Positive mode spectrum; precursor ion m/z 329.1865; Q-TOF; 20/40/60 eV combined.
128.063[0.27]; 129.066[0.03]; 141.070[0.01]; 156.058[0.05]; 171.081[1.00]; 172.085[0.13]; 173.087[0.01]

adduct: [M+H]+
candidate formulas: C19H24N2O3 (+1.6 ppm), C13H26F2N2O5 (-5.3 ppm), C19H24F4 (-6.7 ppm), C14H30FO5P (-6.9 ppm); 37 CHNOPSFCl formulas within 10 ppm
formula: C19H24N2O3
precursor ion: C19H25N2O3+
smiles: COCC1(C(N)=O)CCCN1Cc1ccc2cc(OC)ccc2c1
